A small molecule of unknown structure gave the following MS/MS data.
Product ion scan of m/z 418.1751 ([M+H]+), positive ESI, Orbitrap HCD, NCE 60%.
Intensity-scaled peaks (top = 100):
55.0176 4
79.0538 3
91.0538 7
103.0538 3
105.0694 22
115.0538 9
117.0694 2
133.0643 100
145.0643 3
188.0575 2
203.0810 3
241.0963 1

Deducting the [M+H]+ adduct from the precursor gives 418.1751 - 1.0073 = 417.1678 Da.
70 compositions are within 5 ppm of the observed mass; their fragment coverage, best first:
C18H24N7O3P 0.0 ppm, 100%
C19H24ClN7O2 -0.4 ppm, 100%
C24H23N3O4 -2.5 ppm, 100%
Fragment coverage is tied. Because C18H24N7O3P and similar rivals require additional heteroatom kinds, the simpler C24H23N3O4 is chosen (-2.5 ppm; RDBE 15).
Reading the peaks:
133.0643 C9H9O+, loss of C15H15N3O3
115.0538 C9H7+, loss of C15H17N3O4
105.0694 C8H9+, loss of C16H15N3O4
91.0538 C7H7+, loss of C17H17N3O4; benzyl/tropylium
79.0538 C6H7+, loss of C18H17N3O4
55.0176 C3H3O+, loss of C21H21N3O3
Structure: c1cccc(-c2ccc(=O)n(C3CN(C(=O)C4OCCc5ccccc54)C3)n2)c1OC (C24H23N3O4).
